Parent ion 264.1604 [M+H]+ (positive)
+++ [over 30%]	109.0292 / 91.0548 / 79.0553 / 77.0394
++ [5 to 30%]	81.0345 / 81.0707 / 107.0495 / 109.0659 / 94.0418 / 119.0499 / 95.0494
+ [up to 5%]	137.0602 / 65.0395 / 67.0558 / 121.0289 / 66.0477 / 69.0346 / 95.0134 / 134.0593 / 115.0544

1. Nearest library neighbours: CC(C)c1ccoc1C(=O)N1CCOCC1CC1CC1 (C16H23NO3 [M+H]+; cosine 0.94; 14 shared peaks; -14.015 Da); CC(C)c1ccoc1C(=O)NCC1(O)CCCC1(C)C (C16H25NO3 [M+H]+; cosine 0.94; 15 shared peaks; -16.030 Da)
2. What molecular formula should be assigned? C15H21NO3
3. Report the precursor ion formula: C15H22NO3+
4. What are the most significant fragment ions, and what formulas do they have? 109.0292 C6H5O2+; 91.0548 C7H7+; 81.0345 C5H5O+; 79.0553 C6H7+; 77.0394 C6H5+
5. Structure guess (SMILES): CC(C)c1ccoc1C(=O)N1CCOC(C2CC2)C1
6. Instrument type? Bruker timsTOF Pro 2
7. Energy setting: 60 eV
8. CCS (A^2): 161.9
